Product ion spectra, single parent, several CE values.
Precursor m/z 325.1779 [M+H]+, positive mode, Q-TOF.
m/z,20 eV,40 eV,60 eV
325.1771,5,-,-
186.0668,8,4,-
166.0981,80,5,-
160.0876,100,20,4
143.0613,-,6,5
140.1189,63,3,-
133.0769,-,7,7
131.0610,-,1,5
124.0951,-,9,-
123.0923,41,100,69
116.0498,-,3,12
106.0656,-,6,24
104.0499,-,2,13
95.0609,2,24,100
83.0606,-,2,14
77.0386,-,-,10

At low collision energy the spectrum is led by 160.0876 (C9H10N3+); at high energy, 95.0609 (C5H7N2+) takes over.
formula: C17H20N6O
smiles: Cc1cc(CC(C)NC(=O)Nc2cnn(-c3ccccc3)c2)n[nH]1
name: 3-[1-(5-methyl-1H-pyrazol-3-yl)propan-2-yl]-1-(1-phenyl-1H-pyrazol-4-yl)urea
